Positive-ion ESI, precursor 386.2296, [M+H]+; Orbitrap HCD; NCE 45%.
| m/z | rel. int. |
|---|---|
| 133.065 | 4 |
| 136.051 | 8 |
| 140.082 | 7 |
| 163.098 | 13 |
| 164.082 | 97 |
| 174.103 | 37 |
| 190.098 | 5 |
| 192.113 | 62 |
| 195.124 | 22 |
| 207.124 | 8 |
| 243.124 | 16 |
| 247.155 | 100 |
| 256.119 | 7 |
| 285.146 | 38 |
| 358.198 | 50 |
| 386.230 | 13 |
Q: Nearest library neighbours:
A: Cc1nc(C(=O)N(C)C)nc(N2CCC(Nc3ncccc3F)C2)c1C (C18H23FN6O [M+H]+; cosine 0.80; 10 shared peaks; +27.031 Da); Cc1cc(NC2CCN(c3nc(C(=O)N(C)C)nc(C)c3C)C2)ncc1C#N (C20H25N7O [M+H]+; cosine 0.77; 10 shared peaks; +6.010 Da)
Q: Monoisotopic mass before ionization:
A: 385.2226
Q: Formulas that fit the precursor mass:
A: C19H27N7O2 (-0.8 ppm), C17H37FNO3PS (+1.9 ppm), C12H32FN9S2 (+4.4 ppm), C20H36NO2PS (+4.9 ppm); 26 CHNOPSFCl formulas within 5 ppm
Q: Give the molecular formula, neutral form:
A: C19H27N7O2
Q: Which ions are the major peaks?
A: 358.198 C17H24N7O2+; 285.146 C14H17N6O+; 247.155 C13H19N4O+; 192.113 C10H14N3O+; 164.082 C8H10N3O+
Q: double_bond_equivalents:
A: 10
Q: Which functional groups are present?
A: amide; pyrrolidine; pyrimidine
Q: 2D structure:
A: CCOc1ccnc(NC2CCN(c3nc(C(=O)N(C)C)nc(C)c3C)C2)n1
